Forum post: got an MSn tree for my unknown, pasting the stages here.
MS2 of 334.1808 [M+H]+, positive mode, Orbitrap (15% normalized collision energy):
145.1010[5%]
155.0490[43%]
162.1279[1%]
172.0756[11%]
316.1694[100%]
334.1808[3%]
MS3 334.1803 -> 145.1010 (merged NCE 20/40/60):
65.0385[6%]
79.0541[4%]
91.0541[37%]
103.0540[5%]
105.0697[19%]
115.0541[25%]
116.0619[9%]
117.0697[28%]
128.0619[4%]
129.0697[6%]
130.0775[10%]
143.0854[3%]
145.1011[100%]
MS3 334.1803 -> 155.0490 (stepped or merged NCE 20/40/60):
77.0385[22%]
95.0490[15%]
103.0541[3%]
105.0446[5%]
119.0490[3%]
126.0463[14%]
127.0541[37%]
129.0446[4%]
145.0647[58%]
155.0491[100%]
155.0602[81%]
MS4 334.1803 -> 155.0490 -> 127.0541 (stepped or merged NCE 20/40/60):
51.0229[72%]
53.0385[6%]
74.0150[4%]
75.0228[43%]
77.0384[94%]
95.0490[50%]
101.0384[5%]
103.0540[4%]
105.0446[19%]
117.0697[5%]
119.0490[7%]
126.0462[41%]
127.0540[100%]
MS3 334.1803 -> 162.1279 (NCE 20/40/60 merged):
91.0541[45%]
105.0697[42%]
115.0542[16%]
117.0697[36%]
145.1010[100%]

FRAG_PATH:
C22H24NO2+ -(C11H11NO2)-> C11H13+
C22H24NO2+ -(C11H17NO)-> C11H7O+ -(CO)-> C10H7+
C22H24NO2+ -(C11H8O2)-> C11H16N+
Formula: C22H23NO2
Smiles: CC(O)(CCc1ccccc1)CNC(=O)c1cccc2ccccc12
